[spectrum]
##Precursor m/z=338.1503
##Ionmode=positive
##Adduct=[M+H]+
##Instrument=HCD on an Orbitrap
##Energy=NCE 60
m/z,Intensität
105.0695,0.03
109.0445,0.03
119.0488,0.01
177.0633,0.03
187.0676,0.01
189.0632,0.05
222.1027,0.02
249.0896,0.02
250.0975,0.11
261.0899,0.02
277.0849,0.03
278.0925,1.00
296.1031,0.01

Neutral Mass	337.1426
Precursor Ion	C19H20N3O3+
Fragments	278.0925 C16H12N3O2+; 250.0975 C15H12N3O+
Formula	C19H19N3O3
Rdbe	12
Smiles	O(C(=O)c1cnc2nc(C)ccc2c1Nc1ccc(O)cc1)C(C)C
Name	PROPAN-2-YL 4-[(4-HYDROXYPHENYL)AMINO]-7-METHYL-1,8-NAPHTHYRIDINE-3-CARBOXYLATE
